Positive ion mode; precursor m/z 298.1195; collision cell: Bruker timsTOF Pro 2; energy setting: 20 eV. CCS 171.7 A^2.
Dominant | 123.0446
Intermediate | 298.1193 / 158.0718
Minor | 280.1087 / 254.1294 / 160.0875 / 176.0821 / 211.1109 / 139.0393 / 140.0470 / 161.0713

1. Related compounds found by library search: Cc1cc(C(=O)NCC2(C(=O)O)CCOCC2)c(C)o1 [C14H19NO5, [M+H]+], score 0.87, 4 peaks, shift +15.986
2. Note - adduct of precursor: [M+H]+
3. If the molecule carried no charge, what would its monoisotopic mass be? 297.1113
4. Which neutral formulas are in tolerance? C16H15N3O3 (+3.0 ppm), C10H17F2N3O5 (-4.7 ppm), C13H19ClF3NO (+5.0 ppm), C13H19N3O3S (-8.4 ppm); 31 CHNOPSFCl formulas within 10 ppm
5. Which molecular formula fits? C16H15N3O3
6. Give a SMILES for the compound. CC(=O)Nc1ccccc1-c1noc(-c2cc(C)oc2C)n1
